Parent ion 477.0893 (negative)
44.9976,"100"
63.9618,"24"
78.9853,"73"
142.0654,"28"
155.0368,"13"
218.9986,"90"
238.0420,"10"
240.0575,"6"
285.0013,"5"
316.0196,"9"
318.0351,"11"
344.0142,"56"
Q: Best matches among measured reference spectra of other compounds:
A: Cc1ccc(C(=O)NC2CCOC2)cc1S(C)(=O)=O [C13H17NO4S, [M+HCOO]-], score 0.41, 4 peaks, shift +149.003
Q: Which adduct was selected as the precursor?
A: [M+HCOO]-
Q: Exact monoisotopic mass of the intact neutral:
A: 432.0911
Q: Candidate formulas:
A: C21H21ClN2O4S (+0.1 ppm), C18H24O8S2 (-0.4 ppm), C24H18Cl2N4 (+0.6 ppm), C14H27Cl2N4O3PS (-1.8 ppm), C21H19Cl2FN4O (-2.1 ppm); 156 CHNOPSFCl formulas within 5 ppm
Q: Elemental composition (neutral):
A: C21H21ClN2O4S
Q: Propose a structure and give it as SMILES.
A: O=C(CS(=O)(=O)c1cn(Cc2ccc(Cl)cc2)c2ccccc12)N1CCOCC1
Q: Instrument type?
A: Orbitrap ID-X
Q: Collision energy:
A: NCE 60%
